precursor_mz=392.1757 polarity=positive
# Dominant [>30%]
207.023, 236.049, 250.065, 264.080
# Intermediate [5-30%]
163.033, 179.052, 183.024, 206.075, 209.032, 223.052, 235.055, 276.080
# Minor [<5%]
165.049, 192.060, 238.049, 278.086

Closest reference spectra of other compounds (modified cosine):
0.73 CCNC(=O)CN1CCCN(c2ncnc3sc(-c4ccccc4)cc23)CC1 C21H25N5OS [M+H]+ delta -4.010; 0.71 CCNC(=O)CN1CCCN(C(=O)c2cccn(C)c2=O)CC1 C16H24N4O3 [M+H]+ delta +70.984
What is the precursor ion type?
[M+H]+
Possible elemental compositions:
C11H31ClN7O2PS (-0.5 ppm), C18H25N5O3S (+1.6 ppm), C15H31F2NO4S2 (+5.5 ppm), C22H27ClFNO2 (-7.7 ppm); 97 CHNOPSFCl formulas within 10 ppm
Identify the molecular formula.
C18H25N5O3S
Double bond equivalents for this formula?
9
What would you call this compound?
ethyl 4-[4-(carbamoylmethyl)-1,4-diazepan-1-yl]-2,5-dimethylthieno[2,3-d]pyrimidine-6-carboxylate
Connectivity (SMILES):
CCOC(=O)c1sc2nc(C)nc(N3CCCN(CC(N)=O)CC3)c2c1C
Which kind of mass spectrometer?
Bruker timsTOF Pro 2
Collision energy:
60 eV
Collision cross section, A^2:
190.2
